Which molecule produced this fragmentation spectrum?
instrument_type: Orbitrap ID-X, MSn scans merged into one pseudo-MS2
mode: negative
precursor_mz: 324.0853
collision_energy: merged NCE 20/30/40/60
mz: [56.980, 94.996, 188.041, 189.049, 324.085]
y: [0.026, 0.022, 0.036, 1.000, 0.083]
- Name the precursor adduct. [M-H]-
- Which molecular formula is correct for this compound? C14H19N3O2S2
- What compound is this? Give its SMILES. CCS(=O)(=O)NCCn1nc(-c2ccsc2)cc1C1CC1
